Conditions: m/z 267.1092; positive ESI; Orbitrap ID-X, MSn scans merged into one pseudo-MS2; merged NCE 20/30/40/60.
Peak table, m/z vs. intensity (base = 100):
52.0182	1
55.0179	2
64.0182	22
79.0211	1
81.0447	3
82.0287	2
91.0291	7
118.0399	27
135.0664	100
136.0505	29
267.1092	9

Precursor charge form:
[M+H]+
Exact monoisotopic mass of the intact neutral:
266.1015
Possible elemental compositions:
C11H14N4O4 (+1.6 ppm), C9H16F2N4OS (+2.4 ppm), C12H10N8 (-3.5 ppm), C14H13F3N2 (-4.4 ppm); 8 CHNOPSFCl formulas within 5 ppm
Elemental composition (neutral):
C11H14N4O4
Losses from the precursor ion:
C5H8O4 (an anhydropentose) to 135.0664
Compound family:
Imidazole4,5-cpyridine ribonucleosides and ribonucleotides
In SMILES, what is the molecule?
n1ccc2c(ncn2C2OC(CO)C(O)C2O)c1N
